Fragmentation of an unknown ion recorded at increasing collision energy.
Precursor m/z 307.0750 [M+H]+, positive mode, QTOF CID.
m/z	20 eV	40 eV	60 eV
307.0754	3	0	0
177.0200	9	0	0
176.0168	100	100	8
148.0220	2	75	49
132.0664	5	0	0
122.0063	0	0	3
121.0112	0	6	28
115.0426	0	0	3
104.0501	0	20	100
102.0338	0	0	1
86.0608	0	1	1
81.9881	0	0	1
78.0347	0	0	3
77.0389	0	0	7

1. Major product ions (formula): 176.0168 C9H6NOS+, 148.0220 C8H6NS+
2. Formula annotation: C14H14N2O4S
3. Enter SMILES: c1(-n2cccc2)ccsc1C(=O)N1CCOC(C(=O)O)C1
